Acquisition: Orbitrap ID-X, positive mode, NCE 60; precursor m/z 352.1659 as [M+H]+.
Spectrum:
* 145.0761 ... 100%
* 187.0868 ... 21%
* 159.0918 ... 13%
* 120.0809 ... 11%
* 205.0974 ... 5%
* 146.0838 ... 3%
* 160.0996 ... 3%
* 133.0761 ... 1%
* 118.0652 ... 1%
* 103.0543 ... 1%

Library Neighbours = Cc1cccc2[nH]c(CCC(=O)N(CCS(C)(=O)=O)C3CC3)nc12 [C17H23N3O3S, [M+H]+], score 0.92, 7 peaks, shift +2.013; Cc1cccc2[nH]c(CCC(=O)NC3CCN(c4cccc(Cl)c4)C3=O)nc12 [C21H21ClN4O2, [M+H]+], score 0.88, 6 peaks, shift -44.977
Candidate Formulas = C20H21N3O3 (+0.9 ppm), C16H25F3NO2P (+3.2 ppm), C15H22ClN7O (+3.4 ppm), C10H22FN9O2S (-4.3 ppm); 27 CHNOPSFCl formulas within 5 ppm
Formula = C20H21N3O3
Diagnostic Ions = 120.0809 = phenylalanine immonium
Rdbe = 12
Groups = carboxylic acid; amide; benzene ring; imidazole
Smiles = Cn1cnc2cc(CCC(=O)NC(Cc3ccccc3)C(=O)O)ccc21
